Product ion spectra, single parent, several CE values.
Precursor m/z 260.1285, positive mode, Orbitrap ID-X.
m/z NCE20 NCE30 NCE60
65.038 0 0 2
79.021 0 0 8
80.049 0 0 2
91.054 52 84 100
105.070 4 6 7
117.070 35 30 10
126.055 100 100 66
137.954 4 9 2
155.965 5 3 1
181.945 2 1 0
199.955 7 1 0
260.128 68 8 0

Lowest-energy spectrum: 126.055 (C6H8NO2+) on top. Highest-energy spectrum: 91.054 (C7H7+) on top.
1. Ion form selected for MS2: [M+H]+
2. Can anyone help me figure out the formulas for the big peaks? 126.055 C6H8NO2+; 117.070 C9H9+; 91.054 C7H7+
3. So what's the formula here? C15H17NO3
4. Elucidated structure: Cc1c(O)c(=O)ccn1C(CO)Cc1ccccc1
